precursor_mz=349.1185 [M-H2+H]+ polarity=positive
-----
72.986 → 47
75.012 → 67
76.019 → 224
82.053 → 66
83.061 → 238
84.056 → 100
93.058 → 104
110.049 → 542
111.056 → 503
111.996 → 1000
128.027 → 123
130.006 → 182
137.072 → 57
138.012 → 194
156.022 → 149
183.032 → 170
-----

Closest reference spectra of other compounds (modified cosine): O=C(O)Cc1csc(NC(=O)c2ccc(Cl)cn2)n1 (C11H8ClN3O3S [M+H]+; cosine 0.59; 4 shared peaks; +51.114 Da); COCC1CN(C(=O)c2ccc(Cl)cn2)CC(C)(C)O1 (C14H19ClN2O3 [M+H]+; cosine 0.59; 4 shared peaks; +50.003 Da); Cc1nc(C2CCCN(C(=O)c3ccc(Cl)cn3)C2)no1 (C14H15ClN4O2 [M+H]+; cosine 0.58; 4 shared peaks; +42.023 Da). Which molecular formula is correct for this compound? C15H19ClN6O2. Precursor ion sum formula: C15H18ClN6O2+. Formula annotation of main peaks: 183.032 C8H8ClN2O+; 156.022 C7H7ClNO+; 138.012 C7H5ClN+; 130.006 C5H5ClNO+; 111.996 C5H3ClN+; 111.056 C5H7N2O+; 83.061 C4H7N2+; 76.019 C5H2N+. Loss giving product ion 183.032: C7H10N4O. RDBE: 9. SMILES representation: Cc1nnc2n1CC(C(=O)NCCOc1cncc(Cl)c1)N(C)C2. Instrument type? Bruker timsTOF Pro 2. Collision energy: 60 eV. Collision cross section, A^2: 170.4.
